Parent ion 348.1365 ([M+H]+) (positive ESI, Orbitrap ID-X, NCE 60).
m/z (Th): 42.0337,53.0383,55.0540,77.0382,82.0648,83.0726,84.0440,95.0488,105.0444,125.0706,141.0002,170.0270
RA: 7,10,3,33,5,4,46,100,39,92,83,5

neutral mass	347.1304
precursor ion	C17H22N3O3S+
formula	C17H21N3O3S
groups	sulfonamide; benzene ring; piperidine; pyrimidine
smiles	Cc1cc(OC2CCN(S(=O)(=O)c3ccccc3)CC2)nc(C)n1
